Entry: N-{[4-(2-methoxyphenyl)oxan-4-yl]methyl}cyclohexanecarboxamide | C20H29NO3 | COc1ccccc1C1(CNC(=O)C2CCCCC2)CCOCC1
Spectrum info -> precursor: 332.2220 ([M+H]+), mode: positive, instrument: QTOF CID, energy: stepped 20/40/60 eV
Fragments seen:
**tall (over 30%)** 83.0858 [C6H11+],332.2224 [C20H30NO3+]
**medium (5 to 30%)** 91.0544 [C7H7+],121.0652 [C8H9O+],128.1073 [C7H14NO+],144.0571 [C10H8O+],159.0806 [C11H11O+],172.0886 [C12H12O+],187.1120 [C13H15O+],205.1226 [C13H17O2+],222.1491 [C13H20NO2+],224.1647 [C13H22NO2+]
